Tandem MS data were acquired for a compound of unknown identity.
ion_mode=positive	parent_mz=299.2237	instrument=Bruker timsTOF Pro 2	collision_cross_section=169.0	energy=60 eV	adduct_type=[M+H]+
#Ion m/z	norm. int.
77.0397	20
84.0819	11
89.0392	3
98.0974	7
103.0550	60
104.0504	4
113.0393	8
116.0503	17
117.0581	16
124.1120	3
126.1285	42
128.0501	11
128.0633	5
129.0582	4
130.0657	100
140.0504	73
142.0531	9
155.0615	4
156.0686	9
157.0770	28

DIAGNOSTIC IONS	84.0819 = tetrahydropyridinium (piperidine type); 77.0397 = phenyl
FORMULA	C18H26N4
NAME	N-[(3-phenyl-1H-pyrazol-4-yl)methyl]-1-propylpiperidin-4-amine
SMILES	CCCN1CCC(NCc2c[nH]nc2-c2ccccc2)CC1
